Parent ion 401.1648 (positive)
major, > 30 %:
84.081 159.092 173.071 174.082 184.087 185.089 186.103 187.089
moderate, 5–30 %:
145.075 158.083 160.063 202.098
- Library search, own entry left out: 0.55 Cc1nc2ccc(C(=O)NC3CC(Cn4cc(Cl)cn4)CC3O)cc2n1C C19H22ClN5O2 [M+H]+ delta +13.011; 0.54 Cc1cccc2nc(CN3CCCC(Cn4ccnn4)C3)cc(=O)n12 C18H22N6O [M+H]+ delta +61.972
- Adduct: [M+H]+
- Formula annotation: C20H24N4O3S
- Annotated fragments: 202.098 C11H12N3O+, 186.103 C11H12N3+, 184.087 C11H10N3+, 173.071 C10H9N2O+, 160.063 C9H8N2O+, 159.092 C10H11N2+, 145.075 C9H9N2+, 84.081 C5H10N+
- Moieties: amide; sulfonamide; benzene ring; pyridine; piperidine
- What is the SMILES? CS(=O)(=O)N1CCCC(Nc2ncccc2C(=O)N2CCc3ccccc32)C1
- Identify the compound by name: 3-(2,3-dihydro-1H-indole-1-carbonyl)-N-(1-methanesulfonylpiperidin-3-yl)pyridin-2-amine
- Instrument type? Bruker timsTOF Pro 2
- Which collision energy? 60 eV
- Collision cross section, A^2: 197.2
